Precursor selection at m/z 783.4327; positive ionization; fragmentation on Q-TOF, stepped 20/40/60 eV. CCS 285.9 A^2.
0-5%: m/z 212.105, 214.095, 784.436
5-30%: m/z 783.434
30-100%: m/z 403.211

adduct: [2M+Na]+
formula: C22H28N4O2
precursor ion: C44H56N8NaO4+
fragments: 403.211 C22H28N4NaO2+, 214.095 C10H13N3NaO+
smiles: COc1ccc2c(c1)C1(CC1)CN(C(=O)Nc1cc(C)n(C(C)C3CC3)n1)C2
